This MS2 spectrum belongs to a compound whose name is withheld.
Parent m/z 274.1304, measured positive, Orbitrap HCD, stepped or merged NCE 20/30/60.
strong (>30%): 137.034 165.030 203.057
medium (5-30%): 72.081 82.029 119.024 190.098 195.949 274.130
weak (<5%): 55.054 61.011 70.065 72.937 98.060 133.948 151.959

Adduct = [M+H]+
Neutral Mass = 273.1226
Precursor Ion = C13H16N5O2+
Fragments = 203.057 C9H7N4O2+; 190.098 C10H12N3O+; 119.024 C6H3N2O+; 82.029 C4H4NO+; 72.081 C4H10N+
Neutral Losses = C4H9N (pyrrolidine) to 203.057
Diagnostic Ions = 70.065 = pyrrolinium (proline/pyrrolidine immonium)
Formula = C13H15N5O2
Rdbe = 9
Groups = urea; pyridine; pyrrolidine
Smiles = Cc1noc(-c2ccc(NC(=O)N3CCCC3)cn2)n1
